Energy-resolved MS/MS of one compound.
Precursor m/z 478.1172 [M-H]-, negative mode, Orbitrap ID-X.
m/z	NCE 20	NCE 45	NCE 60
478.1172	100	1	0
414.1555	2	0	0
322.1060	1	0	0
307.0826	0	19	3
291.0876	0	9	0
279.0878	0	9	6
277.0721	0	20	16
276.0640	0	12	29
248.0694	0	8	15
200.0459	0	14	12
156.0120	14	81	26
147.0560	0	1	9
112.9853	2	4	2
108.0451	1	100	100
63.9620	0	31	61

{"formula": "C23H21N5O5S", "class": "Pyrimidines and pyrimidine derivatives", "name": "Avosentan", "smiles": "COc1ccccc1Oc1c(NS(=O)(=O)c2ccc(C)cn2)nc(-c2ccncc2)nc1OC"}
